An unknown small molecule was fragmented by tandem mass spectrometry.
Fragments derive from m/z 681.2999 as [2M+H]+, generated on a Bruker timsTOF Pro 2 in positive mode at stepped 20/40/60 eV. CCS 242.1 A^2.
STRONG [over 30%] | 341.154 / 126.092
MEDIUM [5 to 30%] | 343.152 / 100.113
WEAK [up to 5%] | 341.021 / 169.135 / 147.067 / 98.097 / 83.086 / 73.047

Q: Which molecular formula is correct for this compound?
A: C16H24N2O4S
Q: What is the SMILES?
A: CC1CCCCN1C(=O)NCCOc1ccc(S(C)(=O)=O)cc1
